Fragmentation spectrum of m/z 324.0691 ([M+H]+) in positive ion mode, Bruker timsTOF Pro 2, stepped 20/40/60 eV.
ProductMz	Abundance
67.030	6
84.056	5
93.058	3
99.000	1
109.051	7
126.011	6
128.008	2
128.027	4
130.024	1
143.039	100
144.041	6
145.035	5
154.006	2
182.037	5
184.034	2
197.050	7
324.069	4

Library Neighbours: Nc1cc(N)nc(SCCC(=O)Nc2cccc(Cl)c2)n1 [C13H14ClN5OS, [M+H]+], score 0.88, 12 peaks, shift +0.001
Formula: C13H14ClN5OS
Smiles: Nc1cc(N)nc(SCCC(=O)Nc2ccccc2Cl)n1
